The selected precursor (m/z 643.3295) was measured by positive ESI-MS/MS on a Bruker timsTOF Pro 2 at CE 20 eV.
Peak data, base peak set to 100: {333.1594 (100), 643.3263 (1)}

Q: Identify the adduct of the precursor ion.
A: [2M+Na]+
Q: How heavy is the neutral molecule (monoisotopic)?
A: 310.1693
Q: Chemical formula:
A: C16H23FN2O3
